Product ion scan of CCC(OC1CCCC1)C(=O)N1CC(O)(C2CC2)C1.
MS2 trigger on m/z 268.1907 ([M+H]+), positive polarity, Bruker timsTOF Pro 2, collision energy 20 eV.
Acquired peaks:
peak_list = {96.0808: (27, "C6H10N+"), 114.0916: (5, "C6H12NO+"), 140.0706: (4, "C7H10NO2+"), 182.1178: (3, "C10H16NO2+"), 200.1289: (100, "C10H18NO3+"), 268.1909: (6, "C15H26NO3+")}
CCS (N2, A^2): 165.1
